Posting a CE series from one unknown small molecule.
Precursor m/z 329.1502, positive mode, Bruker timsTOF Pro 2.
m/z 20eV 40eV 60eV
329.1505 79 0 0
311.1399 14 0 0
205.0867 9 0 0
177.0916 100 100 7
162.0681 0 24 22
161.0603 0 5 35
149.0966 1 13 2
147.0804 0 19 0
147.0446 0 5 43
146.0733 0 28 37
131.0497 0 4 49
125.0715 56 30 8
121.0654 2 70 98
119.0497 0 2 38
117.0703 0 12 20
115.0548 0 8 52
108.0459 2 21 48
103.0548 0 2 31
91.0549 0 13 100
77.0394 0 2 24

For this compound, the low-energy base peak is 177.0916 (C11H13O2+) and the high-energy base peak is 91.0549 (C7H7+).
1. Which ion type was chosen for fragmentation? [M+H]+
2. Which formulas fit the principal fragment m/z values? 311.1399 C18H19N2O3+; 177.0916 C11H13O2+; 162.0681 C10H10O2+; 161.0603 C10H9O2+; 149.0966 C10H13O+; 147.0804 C10H11O+; 147.0446 C9H7O2+; 146.0733 C10H10O+
3. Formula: C18H20N2O4
4. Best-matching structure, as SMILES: COc1ccc(OC)c(C2CC2C(=O)NCc2cc(=O)cc[nH]2)c1
5. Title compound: 2-(2,5-dimethoxyphenyl)-N-[(4-oxo-1,4-dihydropyridin-2-yl)methyl]cyclopropane-1-carboxamide
